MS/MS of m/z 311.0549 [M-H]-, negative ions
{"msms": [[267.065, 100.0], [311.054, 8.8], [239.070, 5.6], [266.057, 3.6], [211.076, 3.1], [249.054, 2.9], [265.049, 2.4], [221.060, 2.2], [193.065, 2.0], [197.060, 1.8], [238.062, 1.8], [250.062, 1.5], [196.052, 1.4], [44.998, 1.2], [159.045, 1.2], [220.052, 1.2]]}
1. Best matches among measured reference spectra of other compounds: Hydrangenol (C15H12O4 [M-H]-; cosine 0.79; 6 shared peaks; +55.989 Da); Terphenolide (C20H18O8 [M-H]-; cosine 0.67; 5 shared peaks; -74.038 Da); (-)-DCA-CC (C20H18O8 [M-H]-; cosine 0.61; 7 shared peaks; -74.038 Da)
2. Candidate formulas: C9H17Cl2F3N2O2 (+0.8 ppm), C10H9FN6O5 (+1.1 ppm), C7H13ClF4N4O3 (+3.0 ppm), C10H17O9P (+3.7 ppm), C17H12O6 (-3.9 ppm); 39 CHNOPSFCl formulas within 5 ppm
3. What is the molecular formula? C17H12O6
4. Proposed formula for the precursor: C17H11O6-
5. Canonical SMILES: O=C(O)c1cc(-c2ccc(O)c(O)c2)c2cc(O)c(O)cc2c1
6. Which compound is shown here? KS IV
7. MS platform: Orbitrap ID-X
8. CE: 45% (normalized)
